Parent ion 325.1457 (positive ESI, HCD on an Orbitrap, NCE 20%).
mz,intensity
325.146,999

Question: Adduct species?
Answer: [M+H]+
Question: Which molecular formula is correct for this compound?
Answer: C18H17FN4O
Question: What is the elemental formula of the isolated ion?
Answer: C18H18FN4O+
